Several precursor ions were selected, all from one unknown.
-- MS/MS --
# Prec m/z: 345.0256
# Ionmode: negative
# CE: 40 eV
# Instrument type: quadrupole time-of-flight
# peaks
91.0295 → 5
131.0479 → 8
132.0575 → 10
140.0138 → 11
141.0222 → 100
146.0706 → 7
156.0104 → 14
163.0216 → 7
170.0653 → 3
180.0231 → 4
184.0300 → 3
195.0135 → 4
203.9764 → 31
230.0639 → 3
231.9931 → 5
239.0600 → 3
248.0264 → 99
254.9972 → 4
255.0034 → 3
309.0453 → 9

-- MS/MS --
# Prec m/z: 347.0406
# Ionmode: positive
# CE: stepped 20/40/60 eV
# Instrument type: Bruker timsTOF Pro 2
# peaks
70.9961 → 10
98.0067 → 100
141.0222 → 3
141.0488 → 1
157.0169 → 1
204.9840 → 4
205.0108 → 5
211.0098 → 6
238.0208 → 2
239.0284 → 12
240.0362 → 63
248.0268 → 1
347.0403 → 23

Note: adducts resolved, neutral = 346.0329 from 345.0256 as [M-H]-; 346.0333 from 347.0406 as [M+H]+.
Elemental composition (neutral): C12H15ClN4O2S2. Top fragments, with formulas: from the [M+H]+ precursor, 204.9840 C6H6ClN2O2S+, 98.0067 C4H4NS+. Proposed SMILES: CCNc1ncc(S(=O)(=O)N(C)Cc2cscn2)cc1Cl.
